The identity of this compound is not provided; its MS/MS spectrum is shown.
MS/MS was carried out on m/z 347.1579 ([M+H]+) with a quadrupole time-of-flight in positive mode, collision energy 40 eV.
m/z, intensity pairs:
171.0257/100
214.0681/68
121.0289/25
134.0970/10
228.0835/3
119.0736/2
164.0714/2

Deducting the [M+H]+ adduct from the precursor gives 347.1579 - 1.0073 = 346.1506 Da.
Searched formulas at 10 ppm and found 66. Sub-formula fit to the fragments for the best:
C16H21F3N2O3 +0.6 ppm, 100%
C14H18N8O3 +1.3 ppm, 100%
C12H20F2N8S +1.9 ppm, 100%
C19H20F2N2O2 +3.9 ppm, 100%
C13H22N4O7 +5.1 ppm, 100%
Coverage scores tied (C19H20F2N2O2, C14H18N8O3); formula set to C19H20F2N2O2 (+3.9 ppm, RDBE 10).
Annotated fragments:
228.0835 C11H12F2NO2+, loss of C8H9N
214.0681 C10H10F2NO2+, loss of C9H11N
171.0257 C8H5F2O2+, loss of C11H16N2
134.0970 C9H12N+, loss of C10H9F2NO2
121.0289 C7H5O2+, loss of C12H16F2N2
These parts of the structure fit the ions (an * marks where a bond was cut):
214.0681 *CCN(*)C(=O)c1ccc(OC(F)F)cc1
171.0257 *C(=O)c1ccc(OC(F)F)cc1
134.0970 *C(CN(*)C)c1ccccc1
121.0289 *Oc1ccc(C(*)=O)cc1
Result: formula C19H20F2N2O2, SMILES c1(OC(F)F)ccc(C(=O)N2CCN(C)CC2c2ccccc2)cc1
